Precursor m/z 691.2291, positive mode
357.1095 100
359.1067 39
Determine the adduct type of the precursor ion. [2M+Na]+
Give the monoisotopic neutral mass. 334.1197
Anyone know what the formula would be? C16H19ClN4O2
Putative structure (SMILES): Cc1cc(CNC(=O)N2CCN(c3ccccc3Cl)CC2)on1
MS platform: Bruker timsTOF Pro 2
Which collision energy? 20/40/60 eV combined
CCS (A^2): 262.6
